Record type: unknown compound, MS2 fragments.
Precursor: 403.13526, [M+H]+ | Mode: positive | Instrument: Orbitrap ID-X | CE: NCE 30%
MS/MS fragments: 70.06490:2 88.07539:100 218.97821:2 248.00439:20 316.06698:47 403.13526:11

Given [M+H]+, one obtains M = 403.13526 - 1.0073 = 402.1280 Da.
Of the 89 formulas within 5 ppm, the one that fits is C17H26N2O5S2 (-0.8 ppm, RDBE 6).
The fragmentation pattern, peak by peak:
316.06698 C13H18NO4S2+, loss of morpholine (C4H9NO)
248.00439 C8H10NO4S2+, loss of C9H17NO
88.07539 C4H10NO+, loss of C13H17NO4S2
Structural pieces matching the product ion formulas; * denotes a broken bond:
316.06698 *C1(C)CCN(S(=O)(=O)c2cccc(S(C)(=O)=O)c2)CC1
88.07539 *N1CCOCC1
It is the C17H26N2O5S2 compound drawn as CC1(N2CCOCC2)CCN(S(=O)(=O)c2cccc(S(C)(=O)=O)c2)CC1.
